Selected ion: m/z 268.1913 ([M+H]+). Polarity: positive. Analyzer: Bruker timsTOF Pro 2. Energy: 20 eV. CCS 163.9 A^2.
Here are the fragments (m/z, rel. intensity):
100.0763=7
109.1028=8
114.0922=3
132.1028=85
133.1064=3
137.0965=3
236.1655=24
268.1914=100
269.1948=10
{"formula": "C15H25NO3", "smiles": "COCC1CC(O)CN1C(=O)CC1CC2CCC1C2"}
